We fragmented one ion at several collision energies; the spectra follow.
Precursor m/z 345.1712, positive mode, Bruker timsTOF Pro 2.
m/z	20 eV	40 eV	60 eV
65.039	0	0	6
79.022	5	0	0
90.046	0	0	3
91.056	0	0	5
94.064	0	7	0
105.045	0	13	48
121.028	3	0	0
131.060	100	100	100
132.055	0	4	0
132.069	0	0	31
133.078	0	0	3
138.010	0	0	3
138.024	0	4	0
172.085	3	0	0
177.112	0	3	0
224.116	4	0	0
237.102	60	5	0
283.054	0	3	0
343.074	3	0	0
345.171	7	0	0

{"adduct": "[M+H]+", "fragments": "237.102 C15H13N2O+, 132.069 C8H8N2+, 131.060 C8H7N2+, 105.045 C6H5N2+", "formula": "C21H20N4O", "smiles": "c1cncc(CNCc2ccc(OCc3cn4ccccc4n3)cc2)c1"}
